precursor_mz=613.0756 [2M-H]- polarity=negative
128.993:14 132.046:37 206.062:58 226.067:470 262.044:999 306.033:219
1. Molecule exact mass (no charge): 307.0411
2. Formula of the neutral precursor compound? C15H11ClFNO3
3. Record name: 2-[3-(2-chloro-4-fluorobenzamido)phenyl]acetic acid
4. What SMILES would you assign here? O=C(O)Cc1cccc(NC(=O)c2ccc(F)cc2Cl)c1
5. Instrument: Bruker timsTOF Pro 2
6. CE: 40 eV
7. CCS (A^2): 226.0
